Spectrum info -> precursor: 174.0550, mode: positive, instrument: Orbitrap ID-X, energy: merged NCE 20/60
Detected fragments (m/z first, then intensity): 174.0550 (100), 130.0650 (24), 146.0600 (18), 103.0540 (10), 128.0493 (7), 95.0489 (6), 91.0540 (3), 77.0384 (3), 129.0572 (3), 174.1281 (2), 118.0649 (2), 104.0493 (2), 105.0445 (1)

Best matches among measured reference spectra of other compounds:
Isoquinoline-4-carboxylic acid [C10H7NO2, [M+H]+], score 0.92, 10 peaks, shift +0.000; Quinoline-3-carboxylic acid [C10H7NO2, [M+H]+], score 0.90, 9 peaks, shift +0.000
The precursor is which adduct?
[M+H]+
Candidate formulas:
C10H7NO2 (+0.3 ppm)
Elemental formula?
C10H7NO2
Annotate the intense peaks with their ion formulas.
146.0600 C9H8NO+; 130.0650 C9H8N+; 128.0493 C9H6N+; 77.0384 C6H5+
Neutral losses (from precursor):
CO (carbon monoxide) to 146.0600, CO2 (carbon dioxide) to 130.0650, CH2O2 (formic acid (or H2O + CO)) to 128.0493
Which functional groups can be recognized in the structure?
carboxylic acid; benzene ring; pyridine
Predicted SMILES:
O=C(O)c1ccnc2ccccc12
What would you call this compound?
Quinoline-4-carboxylic acid
